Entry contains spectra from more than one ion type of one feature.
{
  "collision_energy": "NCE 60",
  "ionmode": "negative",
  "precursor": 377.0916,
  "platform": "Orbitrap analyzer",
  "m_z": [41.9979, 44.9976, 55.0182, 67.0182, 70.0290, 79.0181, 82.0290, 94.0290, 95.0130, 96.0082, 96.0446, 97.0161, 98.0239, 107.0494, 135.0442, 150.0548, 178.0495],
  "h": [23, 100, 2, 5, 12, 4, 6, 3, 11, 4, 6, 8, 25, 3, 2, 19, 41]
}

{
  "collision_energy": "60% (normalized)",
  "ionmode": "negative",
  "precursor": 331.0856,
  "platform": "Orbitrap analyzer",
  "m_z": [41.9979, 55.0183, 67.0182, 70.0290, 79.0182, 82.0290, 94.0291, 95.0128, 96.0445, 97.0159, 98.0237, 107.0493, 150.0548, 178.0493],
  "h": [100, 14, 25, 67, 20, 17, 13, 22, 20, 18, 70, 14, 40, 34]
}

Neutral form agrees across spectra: 332.0934 from 377.0916 as [M+HCOO]-, 332.0929 from 331.0856 as [M-H]-.
formula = C17H17ClN2O3
fragments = from the [M+HCOO]- precursor, 41.9979 CNO-
smiles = Cc1ccc(N2CC(C(=O)NCc3ccco3)CC2=O)cc1Cl
